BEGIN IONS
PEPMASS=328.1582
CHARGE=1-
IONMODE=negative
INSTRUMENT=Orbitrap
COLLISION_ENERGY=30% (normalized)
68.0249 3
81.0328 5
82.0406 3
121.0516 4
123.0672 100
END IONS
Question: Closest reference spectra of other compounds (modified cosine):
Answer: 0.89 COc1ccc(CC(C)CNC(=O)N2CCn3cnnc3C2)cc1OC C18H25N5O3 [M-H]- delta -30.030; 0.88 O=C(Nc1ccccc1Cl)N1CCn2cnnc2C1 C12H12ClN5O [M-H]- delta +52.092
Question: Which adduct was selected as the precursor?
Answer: [M-H]-
Question: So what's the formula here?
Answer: C17H20FN5O
Question: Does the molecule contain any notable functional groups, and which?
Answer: urea, benzene ring, aryl fluoride
Question: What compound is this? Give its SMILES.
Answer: O=C(NCC1(Cc2ccc(F)cc2)CC1)N1CCn2ncnc2C1
